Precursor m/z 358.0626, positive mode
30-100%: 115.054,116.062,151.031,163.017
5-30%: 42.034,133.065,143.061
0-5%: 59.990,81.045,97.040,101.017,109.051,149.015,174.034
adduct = [M+H]+
formula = C14H16ClN3O4S
smiles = Cn1cnc(S(=O)(=O)NCC(Cc2ccccc2Cl)C(=O)O)c1
instrument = Orbitrap ID-X
collision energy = NCE 60
